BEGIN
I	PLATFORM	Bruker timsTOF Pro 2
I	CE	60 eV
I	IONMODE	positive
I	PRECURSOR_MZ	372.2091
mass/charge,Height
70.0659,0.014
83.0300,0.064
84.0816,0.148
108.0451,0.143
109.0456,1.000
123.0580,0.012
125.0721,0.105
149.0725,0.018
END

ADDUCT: [M+H]+
NEUTRAL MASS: 371.2009
PRECURSOR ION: C21H27FN3O2+
FRAGMENTS: 109.0456 C7H6F+, 84.0816 C5H10N+
DIAGNOSTIC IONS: 109.0456 = fluorobenzyl
FORMULA: C21H26FN3O2
RDBE: 10
GROUPS: amide; tertiary amine; benzene ring; pyridine; pyrrolidine; aryl fluoride
SMILES: CC(=O)NCc1cc(OC2CCN(CCCc3cccc(F)c3)C2)ccn1
